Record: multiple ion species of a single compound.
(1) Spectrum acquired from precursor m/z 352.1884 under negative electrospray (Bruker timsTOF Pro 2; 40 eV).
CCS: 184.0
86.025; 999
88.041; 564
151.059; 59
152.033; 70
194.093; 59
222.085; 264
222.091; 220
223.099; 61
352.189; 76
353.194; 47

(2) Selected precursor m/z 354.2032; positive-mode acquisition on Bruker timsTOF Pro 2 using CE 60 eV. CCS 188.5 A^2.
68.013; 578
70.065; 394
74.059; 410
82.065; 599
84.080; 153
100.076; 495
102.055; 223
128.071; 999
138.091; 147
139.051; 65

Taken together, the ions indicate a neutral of 353.1957 from 352.1884 as [M-H]-, 353.1959 from 354.2032 as [M+H]+.
Q: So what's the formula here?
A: C17H27N3O5
Q: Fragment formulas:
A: from the [M+H]+ precursor, 128.071 C6H10NO2+; 100.076 C5H10NO+; 82.065 C5H8N+; 74.059 C3H8NO+; 68.013 C3H2NO+
Q: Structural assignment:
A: CCC(CC)c1cc(C(=O)N2CCOC(CN(C)CC(=O)O)C2)on1
Q: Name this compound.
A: 2-[methyl({4-[3-(pentan-3-yl)-1,2-oxazole-5-carbonyl]morpholin-2-yl}methyl)amino]acetic acid
